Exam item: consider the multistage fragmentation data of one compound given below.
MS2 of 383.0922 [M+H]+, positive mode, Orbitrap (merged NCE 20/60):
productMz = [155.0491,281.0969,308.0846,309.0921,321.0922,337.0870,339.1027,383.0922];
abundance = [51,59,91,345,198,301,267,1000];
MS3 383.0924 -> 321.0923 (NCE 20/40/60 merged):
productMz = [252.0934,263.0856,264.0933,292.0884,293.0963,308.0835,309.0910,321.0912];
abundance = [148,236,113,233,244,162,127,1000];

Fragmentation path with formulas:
C24H15O5+ -(CH2O3)-> C23H13O2+
FORMULA: C24H14O5
CLASS: Benzopyrans / 1-benzopyrans
NAME: Resorcinolnaphthalein
SMILES: O=C1OC2(c3ccc(O)cc3Oc3cc(O)ccc32)c2cccc3cccc1c23
